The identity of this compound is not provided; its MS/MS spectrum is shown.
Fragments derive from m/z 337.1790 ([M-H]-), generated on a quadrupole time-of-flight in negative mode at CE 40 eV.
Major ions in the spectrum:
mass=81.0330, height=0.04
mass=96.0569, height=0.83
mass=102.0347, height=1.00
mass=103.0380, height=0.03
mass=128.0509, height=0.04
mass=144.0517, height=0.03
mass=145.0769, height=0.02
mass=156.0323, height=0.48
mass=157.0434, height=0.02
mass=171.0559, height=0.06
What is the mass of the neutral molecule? 338.1855. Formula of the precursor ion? C18H21N6O-. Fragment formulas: 171.0559 C10H7N2O-, 128.0509 C9H6N-, 102.0347 C7H4N-, 96.0569 C4H6N3-, 81.0330 C5H5O-. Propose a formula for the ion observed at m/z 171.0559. C10H7N2O-. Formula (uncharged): C18H22N6O. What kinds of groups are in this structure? nitrile; urea; benzene ring. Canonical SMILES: CCc1nc2n(n1)CCCC2NC(=O)NC(C)c1cccc(C#N)c1.
